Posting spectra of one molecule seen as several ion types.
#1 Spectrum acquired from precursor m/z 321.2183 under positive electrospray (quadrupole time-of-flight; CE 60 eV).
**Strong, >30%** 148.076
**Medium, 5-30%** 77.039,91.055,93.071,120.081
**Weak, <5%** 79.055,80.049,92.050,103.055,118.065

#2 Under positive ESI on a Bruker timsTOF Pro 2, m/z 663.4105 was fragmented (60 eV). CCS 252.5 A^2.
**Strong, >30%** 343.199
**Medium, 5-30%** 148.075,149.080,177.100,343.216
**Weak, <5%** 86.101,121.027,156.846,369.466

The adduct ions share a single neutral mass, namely 320.2110 from 321.2183 as [M+H]+; 320.2106 from 663.4105 as [2M+Na]+.
State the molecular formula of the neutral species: C18H28N2O3
Fragment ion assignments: from the [M+H]+ precursor, 148.076 C9H10NO+; 120.081 C8H10N+; 93.071 C7H9+; 91.055 C7H7+; 77.039 C6H5+
2D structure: CC(C)(CNC(=O)c1cc2c([nH]1)CCCC2)C1(O)CCOCC1
